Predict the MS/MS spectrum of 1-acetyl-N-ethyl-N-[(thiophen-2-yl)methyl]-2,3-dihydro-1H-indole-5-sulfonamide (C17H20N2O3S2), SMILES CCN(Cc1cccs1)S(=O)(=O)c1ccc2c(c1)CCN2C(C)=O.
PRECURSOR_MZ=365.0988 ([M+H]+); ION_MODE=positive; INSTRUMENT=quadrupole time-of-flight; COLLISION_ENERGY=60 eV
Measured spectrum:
85.011 15
91.054 11
97.011 47
99.008 3
112.022 6
117.058 11
118.065 100
119.073 58
130.064 3
132.081 8
134.060 30
140.053 10
148.076 12
160.075 13
161.084 14
166.032 8
